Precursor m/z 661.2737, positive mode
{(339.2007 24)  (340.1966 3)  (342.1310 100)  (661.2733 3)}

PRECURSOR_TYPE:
[2M+Na]+
Assigned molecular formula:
C17H21NO5
Instrument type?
Bruker timsTOF Pro 2
Collision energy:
20 eV
CCS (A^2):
248.4
